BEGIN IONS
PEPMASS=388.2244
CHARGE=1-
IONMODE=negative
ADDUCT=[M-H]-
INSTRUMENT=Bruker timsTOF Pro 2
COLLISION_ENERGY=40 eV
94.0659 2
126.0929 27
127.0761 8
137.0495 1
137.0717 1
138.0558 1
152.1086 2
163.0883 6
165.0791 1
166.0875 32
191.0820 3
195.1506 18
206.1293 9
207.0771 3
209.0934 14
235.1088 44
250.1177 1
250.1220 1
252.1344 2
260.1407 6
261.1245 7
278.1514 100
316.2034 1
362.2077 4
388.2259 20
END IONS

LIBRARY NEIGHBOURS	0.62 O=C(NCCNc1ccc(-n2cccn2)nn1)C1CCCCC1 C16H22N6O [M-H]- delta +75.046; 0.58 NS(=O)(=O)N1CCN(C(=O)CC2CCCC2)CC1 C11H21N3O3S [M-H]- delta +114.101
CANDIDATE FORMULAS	C21H31N3O4 (+0.6 ppm), C19H33F2N3OS (+1.1 ppm), C16H32ClN7O2 (+2.8 ppm), C14H28FN9O3 (+4.5 ppm), C21H32ClN5 (-7.6 ppm); 41 CHNOPSFCl formulas within 10 ppm
FORMULA	C21H31N3O4
SMILES	CCOC(=O)c1c(C)[nH]c(C(=O)N2CCN(C(=O)CC3CCCC3)CC2)c1C
